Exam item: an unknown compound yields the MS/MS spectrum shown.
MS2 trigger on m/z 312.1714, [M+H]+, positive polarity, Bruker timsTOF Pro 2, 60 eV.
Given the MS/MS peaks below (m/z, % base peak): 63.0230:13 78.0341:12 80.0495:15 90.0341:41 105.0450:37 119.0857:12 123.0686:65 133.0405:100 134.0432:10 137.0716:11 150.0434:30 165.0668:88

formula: C18H21N3O2
groups: methoxy; urea; benzene ring; pyridine
smiles: COc1cc(CNC(=O)N2CCc3cc(C)ccc3C2)ccn1
name: N-[(2-methoxypyridin-4-yl)methyl]-6-methyl-1,2,3,4-tetrahydroisoquinoline-2-carboxamide
